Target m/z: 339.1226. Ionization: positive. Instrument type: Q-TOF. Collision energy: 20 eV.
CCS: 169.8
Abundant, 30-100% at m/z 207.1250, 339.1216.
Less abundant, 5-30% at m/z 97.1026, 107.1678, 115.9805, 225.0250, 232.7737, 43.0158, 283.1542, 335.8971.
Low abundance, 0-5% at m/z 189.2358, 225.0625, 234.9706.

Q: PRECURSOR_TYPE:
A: [M+H]+
Q: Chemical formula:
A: C13H18N6O3S
Q: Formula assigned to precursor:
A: C13H19N6O3S+
Q: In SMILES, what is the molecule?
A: Cc1cc(N2CCCC(NS(=O)(=O)c3c[nH]cn3)C2=O)n(C)n1
